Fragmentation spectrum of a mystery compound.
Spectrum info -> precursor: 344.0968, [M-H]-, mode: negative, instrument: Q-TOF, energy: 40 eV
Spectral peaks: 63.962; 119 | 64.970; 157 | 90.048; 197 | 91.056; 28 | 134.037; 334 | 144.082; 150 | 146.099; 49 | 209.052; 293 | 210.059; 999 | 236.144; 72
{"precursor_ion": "C18H18NO4S-", "fragments": "210.059 C10H12NO2S-, 209.052 C10H11NO2S-, 134.037 C8H6O2-", "formula": "C18H19NO4S", "rdbe": "10", "groups": "carboxylic acid, sulfonamide, benzene ring", "smiles": "Cc1ccc2c(c1)CN(S(=O)(=O)Cc1ccc(C(=O)O)cc1)CC2"}
